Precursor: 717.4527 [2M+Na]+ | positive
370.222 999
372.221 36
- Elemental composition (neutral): C18H29N5O2
- Instrument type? Bruker timsTOF Pro 2
- Collision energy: 20/40/60 eV combined
- Collision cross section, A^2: 289.9
